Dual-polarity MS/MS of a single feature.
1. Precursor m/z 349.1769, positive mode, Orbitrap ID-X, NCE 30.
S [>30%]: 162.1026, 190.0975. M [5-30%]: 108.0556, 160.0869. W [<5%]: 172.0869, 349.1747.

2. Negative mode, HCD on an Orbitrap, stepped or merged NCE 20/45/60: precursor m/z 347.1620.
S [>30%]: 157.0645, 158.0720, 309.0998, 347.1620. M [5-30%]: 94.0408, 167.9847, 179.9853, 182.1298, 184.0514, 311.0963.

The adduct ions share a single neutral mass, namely 348.1696 from 349.1769 as [M+H]+; 348.1693 from 347.1620 as [M-H]-.
formula	C19H20N6O
fragments	from the [M+H]+ precursor, 190.0975 C10H12N3O+; 162.1026 C9H12N3+; 160.0869 C9H10N3+; 108.0556 C5H6N3+
smiles	O=C(Nc1ccc(-c2cnc[nH]2)cc1)C1CCN(c2cnccn2)CC1
